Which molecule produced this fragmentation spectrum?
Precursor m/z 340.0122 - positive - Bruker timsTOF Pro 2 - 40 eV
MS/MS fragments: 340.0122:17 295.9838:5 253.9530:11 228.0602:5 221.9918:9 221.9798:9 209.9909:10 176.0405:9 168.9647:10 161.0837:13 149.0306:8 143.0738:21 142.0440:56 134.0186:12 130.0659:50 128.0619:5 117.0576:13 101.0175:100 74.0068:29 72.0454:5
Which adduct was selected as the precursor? [M+H]+
What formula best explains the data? C13H14BrN3OS
Structure, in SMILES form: Cc1nsc(N2CCOC(c3cccc(Br)c3)C2)n1
